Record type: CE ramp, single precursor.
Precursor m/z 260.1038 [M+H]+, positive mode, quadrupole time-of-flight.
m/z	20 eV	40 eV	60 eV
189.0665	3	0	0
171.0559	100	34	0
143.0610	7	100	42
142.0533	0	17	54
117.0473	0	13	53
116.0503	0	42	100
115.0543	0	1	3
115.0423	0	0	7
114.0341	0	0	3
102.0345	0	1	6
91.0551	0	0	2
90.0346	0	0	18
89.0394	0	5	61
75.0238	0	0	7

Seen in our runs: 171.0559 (C10H7N2O+) tops the low-energy scan, 116.0503 (C8H6N+) tops the high-energy scan.
Neutral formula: C13H13N3O3. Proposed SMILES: CC(NC(=O)c1cccc(-n2cccn2)c1)C(=O)O. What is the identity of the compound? (2R)-2-{[3-(1H-pyrazol-1-yl)phenyl]formamido}propanoic acid.
